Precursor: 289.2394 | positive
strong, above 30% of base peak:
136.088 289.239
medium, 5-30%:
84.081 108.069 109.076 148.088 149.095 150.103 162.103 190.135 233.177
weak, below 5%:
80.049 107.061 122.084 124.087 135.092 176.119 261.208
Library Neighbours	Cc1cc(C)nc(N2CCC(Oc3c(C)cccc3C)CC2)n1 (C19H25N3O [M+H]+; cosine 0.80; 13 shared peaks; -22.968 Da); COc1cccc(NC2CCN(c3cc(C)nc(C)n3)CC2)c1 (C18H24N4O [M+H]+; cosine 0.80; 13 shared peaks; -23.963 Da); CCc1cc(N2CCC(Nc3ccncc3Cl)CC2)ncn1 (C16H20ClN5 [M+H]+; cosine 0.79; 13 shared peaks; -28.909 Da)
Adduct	[M+H]+
Neutral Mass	288.2314
Formula	C17H28N4
Fragments	233.177 C13H21N4+; 190.135 C11H16N3+; 150.103 C8H12N3+; 136.088 C7H10N3+; 108.069 C6H8N2+
Smiles	Cc1cc(N2CCC(NC3CCC3(C)C)CC2)nc(C)n1
Instrument	Bruker timsTOF Pro 2
Collision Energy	stepped 20/40/60 eV
Ccs	181.4
